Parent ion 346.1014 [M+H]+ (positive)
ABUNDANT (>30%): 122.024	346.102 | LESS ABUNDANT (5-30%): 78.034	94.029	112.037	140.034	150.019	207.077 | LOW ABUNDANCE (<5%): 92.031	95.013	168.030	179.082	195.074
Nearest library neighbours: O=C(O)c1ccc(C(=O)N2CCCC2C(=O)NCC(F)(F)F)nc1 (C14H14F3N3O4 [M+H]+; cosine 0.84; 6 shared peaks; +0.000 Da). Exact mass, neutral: 345.0936. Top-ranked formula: C14H14F3N3O4. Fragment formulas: 207.077 C10H11N2O3+; 150.019 C7H4NO3+; 122.024 C6H4NO2+; 112.037 C3H5F3N+; 94.029 C5H4NO+; 92.031 C3H4F2N+; 78.034 C5H4N+. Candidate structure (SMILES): CN(C(=O)c1ccc(C(=O)O)cn1)C1CCN(CC(F)(F)F)C1=O. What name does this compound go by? 6-{methyl[2-oxo-1-(2,2,2-trifluoroethyl)pyrrolidin-3-yl]carbamoyl}pyridine-3-carboxylic acid. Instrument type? Bruker timsTOF Pro 2. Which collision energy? 20/40/60 eV combined. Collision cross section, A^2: 173.8.
